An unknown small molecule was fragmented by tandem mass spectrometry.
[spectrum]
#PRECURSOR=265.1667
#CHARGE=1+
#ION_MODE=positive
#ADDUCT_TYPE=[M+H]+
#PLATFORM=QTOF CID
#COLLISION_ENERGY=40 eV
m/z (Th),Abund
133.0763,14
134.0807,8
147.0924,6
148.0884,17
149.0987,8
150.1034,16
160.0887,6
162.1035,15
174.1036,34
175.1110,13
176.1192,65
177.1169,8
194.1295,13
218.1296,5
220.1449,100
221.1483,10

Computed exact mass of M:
264.1586
PRECURSOR_FORMULA:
C13H21N4O2+
Fragment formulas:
220.1449 C12H18N3O+, 176.1192 C10H14N3+, 174.1036 C10H12N3+
Losses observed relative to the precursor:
CH3NO (formamide (or NH3 + CO)) to 220.1449
Formula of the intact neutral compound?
C13H20N4O2
Detected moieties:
amide, primary amine, aniline nitrogen, pyridine, morpholine
Library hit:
(2R)-2-amino-N-[2-methyl-6-(morpholin-4-yl)pyridin-3-yl]propanamide
Give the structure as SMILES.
Cc1nc(N2CCOCC2)ccc1NC(=O)C(C)N
